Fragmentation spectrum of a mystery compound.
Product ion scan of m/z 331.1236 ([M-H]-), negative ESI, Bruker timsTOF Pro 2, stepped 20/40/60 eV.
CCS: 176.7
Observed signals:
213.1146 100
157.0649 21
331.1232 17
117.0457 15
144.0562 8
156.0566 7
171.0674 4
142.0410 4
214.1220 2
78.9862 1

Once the [M-H]- adduct is accounted for, M = 331.1236 + 1.0073 = 332.1309 Da.
Formula: C16H20N4O2S, +0.5 ppm, RDBE 9 (one of 63 candidates at 10 ppm).
Fragment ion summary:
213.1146 C12H13N4-, loss of C4H6O2S
171.0674 C9H7N4-, loss of C7H12O2S
156.0566 C9H6N3-, loss of C7H13NO2S
144.0562 C8H6N3-, loss of C8H13NO2S
142.0410 C8H4N3-, loss of C8H15NO2S
Fragment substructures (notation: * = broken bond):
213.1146 *N(CC=C)Cc1nc(N)c2ccccc2n1
171.0674 *N(*)Cc1nc(N)c2ccccc2n1
156.0566 *Cc1nc(N)c2ccccc2n1
144.0562 *c1nc(N)c2ccccc2n1
Hit: 3-{[(4-aminoquinazolin-2-yl)methyl](prop-2-en-1-yl)amino}-1lambda6-thiolane-1,1-dione, C16H20N4O2S, C=CCN(Cc1nc(N)c2ccccc2n1)C1CCS(=O)(=O)C1
